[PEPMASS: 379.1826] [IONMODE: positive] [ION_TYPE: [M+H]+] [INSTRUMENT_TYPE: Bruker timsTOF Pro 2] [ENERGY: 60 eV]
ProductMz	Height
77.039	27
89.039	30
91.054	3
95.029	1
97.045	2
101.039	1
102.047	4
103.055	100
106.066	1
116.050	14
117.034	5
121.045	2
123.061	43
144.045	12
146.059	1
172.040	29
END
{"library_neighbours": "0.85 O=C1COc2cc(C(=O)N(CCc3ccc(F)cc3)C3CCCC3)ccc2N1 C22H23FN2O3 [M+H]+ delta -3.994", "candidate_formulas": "C17H29Cl2FN4 (0.0 ppm), C14H26N4O8 (+0.7 ppm), C21H28FO3P (-1.8 ppm), C23H23FN2O2 (+2.6 ppm), C26H22N2O (+5.6 ppm); 78 CHNOPSFCl formulas within 10 ppm", "formula": "C23H23FN2O2", "fragments": "172.040 C10H6NO2+, 123.061 C8H8F+, 103.055 C8H7+, 89.039 C7H5+, 77.039 C6H5+", "diagnostic_ions": "91.054 = benzyl/tropylium, 77.039 = phenyl", "smiles": "O=C(c1ccc(-c2cnco2)cc1)N(CCc1ccc(F)cc1)C1CCCC1", "name": "N-cyclopentyl-N-[2-(4-fluorophenyl)ethyl]-4-(1,3-oxazol-5-yl)benzamide"}
